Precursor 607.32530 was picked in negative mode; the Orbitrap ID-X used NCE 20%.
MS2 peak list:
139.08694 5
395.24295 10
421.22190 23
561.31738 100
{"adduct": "[M+HCOO]-", "neutral_mass": "562.3268", "candidate_formulas": "C31H42N6O4 (+0.6 ppm), C24H48F2N2O10 (-1.1 ppm), C31H50F4S2 (-3.4 ppm); 123 CHNOPSFCl formulas within 5 ppm", "formula": "C31H42N6O4", "precursor_ion": "C32H43N6O6-", "fragments": "561.31738 C31H41N6O4-", "smiles": "CCN1C(C)(C)CC(Oc2ccc(C(=O)Nc3ccc(NC(=O)Nc4cc(C(C)(C)C)on4)cc3)nc2)CC1(C)C"}
